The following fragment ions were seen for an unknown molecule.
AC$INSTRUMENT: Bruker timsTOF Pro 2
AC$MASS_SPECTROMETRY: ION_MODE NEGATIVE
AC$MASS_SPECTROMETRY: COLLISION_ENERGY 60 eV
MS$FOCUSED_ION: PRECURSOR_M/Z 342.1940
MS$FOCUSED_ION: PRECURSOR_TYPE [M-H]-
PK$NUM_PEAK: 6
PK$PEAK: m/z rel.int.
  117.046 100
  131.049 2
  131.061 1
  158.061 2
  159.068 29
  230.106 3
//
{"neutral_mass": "343.2008", "fragments": "230.106 C11H12N5O-, 159.068 C8H7N4-", "formula": "C18H25N5O2", "groups": "amide; benzene ring", "smiles": "c1cc(-n2cncn2)ccc1NC(=O)C(C)NC(=O)CCC(C)(C)C"}
